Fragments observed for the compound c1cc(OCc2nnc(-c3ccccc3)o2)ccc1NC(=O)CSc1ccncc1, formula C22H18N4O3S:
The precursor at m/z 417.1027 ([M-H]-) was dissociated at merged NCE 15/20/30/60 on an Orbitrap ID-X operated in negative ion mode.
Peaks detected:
intense (>30%): 110.0069 [C5H4NS-], 134.0246 [C7H4NO2-], 258.0468 [C13H10N2O2S-]
moderate (5-30%): 137.0064 [C7H5OS-]
faint (<5%): 106.0298 [C6H4NO-], 123.9984, 138.0141
